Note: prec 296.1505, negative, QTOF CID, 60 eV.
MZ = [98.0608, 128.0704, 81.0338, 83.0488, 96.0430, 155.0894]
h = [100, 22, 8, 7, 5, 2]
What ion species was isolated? [M-H]-
Candidate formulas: C15H23NO5 (+0.5 ppm), C8H23N7O3S (-1.8 ppm), C9H24N5O4P (+4.0 ppm), C16H24FNOS (+5.1 ppm), C14H24N3O2P (-9.5 ppm); 18 CHNOPSFCl formulas within 10 ppm
From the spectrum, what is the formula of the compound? C15H23NO5
Elucidated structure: CC1CC(C(=O)NCC2CCC(C3CC3)O2)OC1C(=O)O
